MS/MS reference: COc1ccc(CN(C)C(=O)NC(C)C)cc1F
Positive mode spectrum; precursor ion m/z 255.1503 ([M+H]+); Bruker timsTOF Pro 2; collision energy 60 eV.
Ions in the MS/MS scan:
mz,intensity,formula
70.0215,62,
75.0223,31,C6H3+
77.0387,817,C6H5+
83.0294,84,C5H4F+
91.0548,114,
95.0295,78,C6H4F+
96.0375,999,C6H5F+
105.0339,234,C7H5O+
109.0453,212,C7H6F+
124.0323,186,C7H5FO+
139.0560,480,C8H8FO+
Ion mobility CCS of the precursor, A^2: 158.2
